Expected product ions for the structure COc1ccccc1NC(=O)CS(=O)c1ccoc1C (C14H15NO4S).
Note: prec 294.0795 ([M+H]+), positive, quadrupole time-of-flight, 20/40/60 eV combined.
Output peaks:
108.0449 [100] C6H6NO+
170.0275 [55] C7H8NO2S+
80.0502 [48] C5H6N+
165.0789 [47] C9H11NO2+
123.0682 [41] C7H9NO+
150.0556 [38] C8H8NO2+
122.0608 [28] C7H8NO+
124.0756 [25] C7H10NO+
154.0327 [23] C7H8NOS+
134.0605 [22] C8H8NO+
94.0657 [19] C6H8N+
121.0526 [16] C7H7NO+
93.0584 [14] C6H7N+
120.0449 [14] C7H6NO+
135.0322 [12] C7H5NO2+
77.0395 [11] C6H5+
104.0500 [9] C7H6N+
129.0011 [8] C5H5O2S+
196.0432 [8] C9H10NO2S+
92.0502 [6] C6H6N+
